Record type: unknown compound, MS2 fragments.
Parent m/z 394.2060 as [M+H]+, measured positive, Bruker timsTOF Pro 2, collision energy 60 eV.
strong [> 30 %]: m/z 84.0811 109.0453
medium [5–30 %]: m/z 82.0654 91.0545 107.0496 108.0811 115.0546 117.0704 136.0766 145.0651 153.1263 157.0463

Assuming [M+H]+, subtracting the adduct gives 394.2060 - 1.0073 = 393.1987 Da for the neutral.
Of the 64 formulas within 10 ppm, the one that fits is C19H25F2N5O2 (+2.8 ppm, RDBE 9).
Interpretation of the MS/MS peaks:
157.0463 C8H7F2O+, loss of C11H19N5O
145.0651 C10H9O+, loss of C9H17F2N5O
117.0704 C9H9+, loss of C10H17F2N5O2
115.0546 C9H7+, loss of C10H19F2N5O2
109.0453 C7H6F+, loss of C12H20FN5O2
107.0496 C7H7O+, loss of C12H19F2N5O
91.0545 C7H7+, loss of C12H19F2N5O2; benzyl/tropylium
84.0811 C5H10N+, loss of C14H16F2N4O2; tetrahydropyridinium (piperidine type)
82.0654 C5H8N+, loss of C14H18F2N4O2
Product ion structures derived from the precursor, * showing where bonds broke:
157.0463 *C(*)c1ccccc1OC(F)F
117.0704 *c1ccccc1C(*)CC
115.0546 *c1ccccc1C(*)CC
84.0811 *C1CCNCC1
We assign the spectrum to N-{1-[2-(difluoromethoxy)phenyl]propyl}-5-methyl-1-(piperidin-4-yl)-1H-1,2,3-triazole-4-carboxamide, formula C19H25F2N5O2, SMILES CCC(NC(=O)c1nnn(C2CCNCC2)c1C)c1ccccc1OC(F)F.
